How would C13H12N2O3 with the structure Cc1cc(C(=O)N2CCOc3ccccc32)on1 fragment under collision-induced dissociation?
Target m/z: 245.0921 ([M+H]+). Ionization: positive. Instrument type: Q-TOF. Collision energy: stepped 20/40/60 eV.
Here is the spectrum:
peaks = [(77.039, 103, "C6H5+"), (79.055, 83, "C6H7+"), (82.029, 616, "C4H4NO+"), (93.034, 85, "C6H5O+"), (106.065, 187, "C7H8N+"), (110.024, 455, "C5H4NO2+"), (120.045, 544, "C7H6NO+"), (134.061, 359, "C8H8NO+"), (135.069, 999, "C8H9NO+"), (162.056, 173, "C9H8NO2+"), (175.087, 119, "C10H11N2O+"), (245.092, 748, "C13H13N2O3+")]
CCS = 150.3
